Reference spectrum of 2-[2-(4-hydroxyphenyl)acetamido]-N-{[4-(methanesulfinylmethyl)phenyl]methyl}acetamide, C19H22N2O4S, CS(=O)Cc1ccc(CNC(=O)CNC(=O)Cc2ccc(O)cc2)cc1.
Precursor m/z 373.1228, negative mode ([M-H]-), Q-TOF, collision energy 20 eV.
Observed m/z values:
LARGE, > 30 %: 309.1253 [C18H17N2O3-]	310.1333 [C18H18N2O3-]
MEDIUM, 5–30 %: 106.0428 [C7H6O-]	203.0824 [C11H11N2O2-]	327.1358	373.1243 [C19H21N2O4S-]
SMALL, ≤ 5 %: 176.0949
Collision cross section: 196.3
